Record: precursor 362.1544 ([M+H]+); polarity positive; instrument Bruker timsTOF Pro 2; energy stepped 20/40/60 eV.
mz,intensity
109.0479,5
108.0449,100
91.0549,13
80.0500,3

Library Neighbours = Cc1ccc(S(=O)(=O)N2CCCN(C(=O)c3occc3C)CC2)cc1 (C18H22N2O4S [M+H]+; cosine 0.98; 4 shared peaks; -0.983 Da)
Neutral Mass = 361.1460
Formula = C18H23N3O3S
Precursor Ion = C18H24N3O3S+
Smiles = Cc1[nH]ccc1C(=O)NC1CCN(S(=O)(=O)Cc2ccccc2)CC1
